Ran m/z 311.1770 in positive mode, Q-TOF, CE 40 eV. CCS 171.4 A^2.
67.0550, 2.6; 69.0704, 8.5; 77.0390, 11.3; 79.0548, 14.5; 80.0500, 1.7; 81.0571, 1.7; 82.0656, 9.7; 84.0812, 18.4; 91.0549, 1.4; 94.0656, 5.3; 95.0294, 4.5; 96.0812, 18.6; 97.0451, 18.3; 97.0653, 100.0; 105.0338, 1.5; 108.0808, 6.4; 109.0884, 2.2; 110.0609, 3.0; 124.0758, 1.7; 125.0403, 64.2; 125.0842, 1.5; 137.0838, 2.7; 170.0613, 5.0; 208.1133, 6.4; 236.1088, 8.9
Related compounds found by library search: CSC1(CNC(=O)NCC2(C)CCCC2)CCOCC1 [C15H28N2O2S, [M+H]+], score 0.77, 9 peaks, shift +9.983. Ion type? [M+H]+. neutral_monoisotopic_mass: 310.1693. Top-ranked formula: C16H23FN2O3. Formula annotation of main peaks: 236.1088 C13H15FNO2+; 125.0403 C7H6FO+; 97.0653 C6H9O+; 97.0451 C6H6F+; 96.0812 C6H10N+; 84.0812 C5H10N+; 82.0656 C5H8N+; 77.0390 C6H5+. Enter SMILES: Fc1ccccc1OCC(=O)NCC1(N(C)C)CCOCC1.
